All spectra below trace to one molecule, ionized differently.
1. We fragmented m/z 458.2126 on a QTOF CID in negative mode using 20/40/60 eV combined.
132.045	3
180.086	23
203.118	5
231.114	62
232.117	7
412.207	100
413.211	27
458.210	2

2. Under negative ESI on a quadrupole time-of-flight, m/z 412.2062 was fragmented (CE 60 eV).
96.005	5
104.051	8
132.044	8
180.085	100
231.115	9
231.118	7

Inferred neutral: 413.2144 from 458.2126 as [M+HCOO]-; 413.2135 from 412.2062 as [M-H]-
formula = C23H31N3O2S
fragments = from the [M-H]- precursor, 231.115 C13H15N2O2-, 180.085 C10H14NS-, 132.044 C8H6NO-, 104.051 C7H6N-, 96.005 C5H4S-
smiles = CCC(C)NC(=O)c1cccc(CNC(=O)c2ccc(CN3CCCCC3)s2)c1
name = N-({3-[(butan-2-yl)carbamoyl]phenyl}methyl)-5-[(piperidin-1-yl)methyl]thiophene-2-carboxamide
